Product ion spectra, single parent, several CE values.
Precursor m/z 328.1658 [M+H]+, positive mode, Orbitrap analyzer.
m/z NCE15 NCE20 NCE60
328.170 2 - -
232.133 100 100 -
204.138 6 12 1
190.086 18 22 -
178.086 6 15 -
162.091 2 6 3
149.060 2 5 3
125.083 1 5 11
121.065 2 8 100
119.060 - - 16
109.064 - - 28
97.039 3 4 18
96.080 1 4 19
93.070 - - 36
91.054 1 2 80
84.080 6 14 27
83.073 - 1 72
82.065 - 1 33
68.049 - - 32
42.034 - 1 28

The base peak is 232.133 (C14H18NO2+) when the collision energy is low and 121.065 (C8H9O+) when it is high.
{"fragments": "232.133 C14H18NO2+, 204.138 C13H18NO+, 190.086 C11H12NO2+, 178.086 C10H12NO2+, 125.083 C7H11NO+, 121.065 C8H9O+, 119.060 C7H7N2+, 109.064 C7H9O+", "formula": "C18H21N3O3", "smiles": "Cc1ccccc1OCC(=O)N1CCC(Oc2cccnn2)CC1"}
